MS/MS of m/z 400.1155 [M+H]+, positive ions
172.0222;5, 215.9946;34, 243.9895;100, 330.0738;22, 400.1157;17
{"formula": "C20H21N3O2S2", "rdbe": "12", "smiles": "CC(C)C(=O)N1CCN(C(=O)c2ccc(-c3nc4ccccc4s3)s2)CC1", "instrument": "Bruker timsTOF Pro 2", "collision_energy": "20/40/60 eV combined", "ccs": "197.0"}
